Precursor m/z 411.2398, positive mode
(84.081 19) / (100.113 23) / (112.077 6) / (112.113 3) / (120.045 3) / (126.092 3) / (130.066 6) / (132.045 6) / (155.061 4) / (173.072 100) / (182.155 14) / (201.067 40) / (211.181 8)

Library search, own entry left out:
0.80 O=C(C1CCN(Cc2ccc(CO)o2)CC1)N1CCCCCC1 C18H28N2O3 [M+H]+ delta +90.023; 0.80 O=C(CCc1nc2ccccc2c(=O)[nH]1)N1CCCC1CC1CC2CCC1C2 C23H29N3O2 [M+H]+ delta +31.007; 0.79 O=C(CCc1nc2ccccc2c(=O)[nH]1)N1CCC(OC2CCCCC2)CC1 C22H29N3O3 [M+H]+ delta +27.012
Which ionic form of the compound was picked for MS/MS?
[M+H]+
Molecular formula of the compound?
C23H30N4O3
What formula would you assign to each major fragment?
201.067 C11H9N2O2+, 182.155 C11H20NO+, 173.072 C10H9N2O+, 100.113 C6H14N+, 84.081 C5H10N+
SMILES:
O=C(CCc1nc2ccccc2c(=O)[nH]1)N1CCC(C(=O)N2CCCCCC2)CC1
Instrument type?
Bruker timsTOF Pro 2
Energy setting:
60 eV
Collision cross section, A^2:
197.0
